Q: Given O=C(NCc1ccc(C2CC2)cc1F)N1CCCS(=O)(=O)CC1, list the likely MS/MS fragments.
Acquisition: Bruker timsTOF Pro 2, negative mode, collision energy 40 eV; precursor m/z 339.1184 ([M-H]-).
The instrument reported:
strong (>30%): 148.0436
medium (5-30%): 63.9628 90.9858 64.9717
weak (<5%): 84.0821
Ion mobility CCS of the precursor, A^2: 182.7
